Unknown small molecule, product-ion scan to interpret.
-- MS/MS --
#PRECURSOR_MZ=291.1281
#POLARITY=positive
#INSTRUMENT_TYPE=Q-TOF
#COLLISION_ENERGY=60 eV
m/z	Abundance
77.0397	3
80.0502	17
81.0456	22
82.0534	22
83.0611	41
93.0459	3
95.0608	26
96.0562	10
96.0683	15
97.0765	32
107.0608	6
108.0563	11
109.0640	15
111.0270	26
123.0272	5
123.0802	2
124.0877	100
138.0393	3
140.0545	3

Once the [M+H]+ adduct is accounted for, M = 291.1281 - 1.0073 = 290.1208 Da.
Of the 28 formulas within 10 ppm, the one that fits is C14H18N4OS (+2.4 ppm, RDBE 8).
Candidate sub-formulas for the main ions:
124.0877 C6H10N3+, loss of C8H9NOS
111.0270 C6H7S+, loss of C8H12N4O
97.0765 C5H9N2+, loss of C9H10N2OS
95.0608 C5H7N2+, loss of C9H12N2OS
83.0611 C4H7N2+, loss of C10H12N2OS
Cleaved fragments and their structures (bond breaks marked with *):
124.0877 *C(C)Nc1cnn(C)c1
83.0611 *c1cnn(C)c1
All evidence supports C14H18N4OS with the connectivity CC(Nc1cnn(C)c1)C(=O)N1CCc2sccc2C1.
